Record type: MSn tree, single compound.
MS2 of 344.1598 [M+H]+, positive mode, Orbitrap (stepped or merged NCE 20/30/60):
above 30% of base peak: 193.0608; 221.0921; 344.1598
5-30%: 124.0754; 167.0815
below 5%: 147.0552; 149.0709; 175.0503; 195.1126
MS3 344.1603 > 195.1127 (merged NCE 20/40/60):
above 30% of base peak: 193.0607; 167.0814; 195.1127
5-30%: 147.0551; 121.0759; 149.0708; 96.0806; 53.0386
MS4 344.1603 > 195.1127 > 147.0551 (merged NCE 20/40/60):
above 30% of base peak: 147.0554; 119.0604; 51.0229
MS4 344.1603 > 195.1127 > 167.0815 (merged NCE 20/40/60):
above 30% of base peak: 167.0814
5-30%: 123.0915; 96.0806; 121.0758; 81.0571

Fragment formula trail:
C18H22N3O4+ -(C8H7NO2)-> C10H15N2O2+ -(C2H8O)-> C8H7N2O+
C18H22N3O4+ -(C8H7NO2)-> C10H15N2O2+ -(C2H4)-> C8H11N2O2+
Which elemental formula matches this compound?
C18H21N3O4
SMILES:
c1ccc(OC)cc1NC(=O)Nc1cc(C(=O)OCC)c(C)nc1C
